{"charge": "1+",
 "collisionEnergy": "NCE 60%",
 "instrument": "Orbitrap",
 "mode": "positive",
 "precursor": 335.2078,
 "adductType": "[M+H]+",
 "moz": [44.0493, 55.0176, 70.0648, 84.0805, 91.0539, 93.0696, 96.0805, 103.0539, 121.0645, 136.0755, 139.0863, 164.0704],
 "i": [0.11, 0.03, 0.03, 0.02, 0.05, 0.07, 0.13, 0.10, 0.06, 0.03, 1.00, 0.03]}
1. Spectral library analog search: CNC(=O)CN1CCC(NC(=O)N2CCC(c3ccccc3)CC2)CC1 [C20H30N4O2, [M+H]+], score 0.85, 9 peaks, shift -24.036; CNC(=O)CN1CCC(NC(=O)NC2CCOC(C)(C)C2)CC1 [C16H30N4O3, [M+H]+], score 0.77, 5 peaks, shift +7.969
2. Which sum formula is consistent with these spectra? C17H26N4O3
3. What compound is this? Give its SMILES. CNC(=O)CN1CCC(NC(=O)N2CCC(c3ccco3)C2)CC1
